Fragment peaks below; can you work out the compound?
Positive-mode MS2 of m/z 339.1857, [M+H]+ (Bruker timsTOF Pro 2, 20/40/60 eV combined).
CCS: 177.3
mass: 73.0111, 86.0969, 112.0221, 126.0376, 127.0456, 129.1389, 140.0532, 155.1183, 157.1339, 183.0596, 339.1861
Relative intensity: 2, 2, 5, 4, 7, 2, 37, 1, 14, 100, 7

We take [M+H]+, so the intact neutral weighs 339.1857 - 1.0073 = 338.1784 Da.
Mass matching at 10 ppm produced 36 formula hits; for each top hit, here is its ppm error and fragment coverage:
C13H27FN4O3S -1.1 ppm, 43%
C16H26N4O2S +2.3 ppm, 100%
C15H28ClFN2O3 +3.5 ppm, 69%
C11H27ClN8S +4.8 ppm, 91%
C9H23FN10OS +6.9 ppm, 100%
Fragment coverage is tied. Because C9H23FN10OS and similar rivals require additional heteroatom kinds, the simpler C16H26N4O2S is chosen (+2.3 ppm; RDBE 6).
Fragment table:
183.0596 C8H11N2OS+, loss of C8H16N2O
157.1339 C8H17N2O+, loss of C8H10N2OS
140.0532 C7H10NS+, loss of C9H17N3O2
127.0456 C6H9NS+, loss of C10H18N3O2
112.0221 C5H6NS+, loss of C11H21N3O2
Q: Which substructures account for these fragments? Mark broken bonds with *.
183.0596 *C(=O)NCC(C)c1ncc(C)s1
157.1339 *N1CCCN(CCC)C(=O)C1
140.0532 *CC(C)c1ncc(C)s1
127.0456 *C(C)c1ncc(C)s1
It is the C16H26N4O2S compound drawn as CCCN1CCCN(C(=O)NCC(C)c2ncc(C)s2)CC1=O.
